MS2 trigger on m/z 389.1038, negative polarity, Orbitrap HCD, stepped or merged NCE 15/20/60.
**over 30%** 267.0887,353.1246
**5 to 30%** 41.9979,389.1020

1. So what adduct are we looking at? [M+Cl]-
2. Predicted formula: C17H23ClN2O4
3. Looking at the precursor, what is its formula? C17H23Cl2N2O4-
4. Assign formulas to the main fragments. 41.9979 CNO-
5. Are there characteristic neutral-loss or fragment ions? 41.9979 = cyanate
6. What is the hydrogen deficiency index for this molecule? 7
7. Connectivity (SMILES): COC(=O)CCNC(=O)C(CC(C)C)NC(=O)c1ccc(Cl)cc1
